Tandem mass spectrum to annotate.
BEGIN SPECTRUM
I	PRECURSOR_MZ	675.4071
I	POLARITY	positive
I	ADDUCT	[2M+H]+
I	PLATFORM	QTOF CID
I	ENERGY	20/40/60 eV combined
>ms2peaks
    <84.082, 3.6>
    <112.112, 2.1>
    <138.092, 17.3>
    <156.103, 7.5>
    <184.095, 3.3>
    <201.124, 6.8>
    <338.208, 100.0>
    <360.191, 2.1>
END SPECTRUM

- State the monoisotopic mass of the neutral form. 337.2002
- Any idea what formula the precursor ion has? C34H55N6O8+
- MS2 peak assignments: 338.208 C17H28N3O4+, 201.124 C9H17N2O3+, 156.103 C8H14NO2+, 138.092 C8H12NO+, 84.082 C5H10N+
- Give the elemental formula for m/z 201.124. C9H17N2O3+
- What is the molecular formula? C17H27N3O4
- Unsaturation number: 6
- Putative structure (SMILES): COC(=O)C1(C)CN(C(=O)NC2CC(=O)N(C3CC3C)C2)CC1C
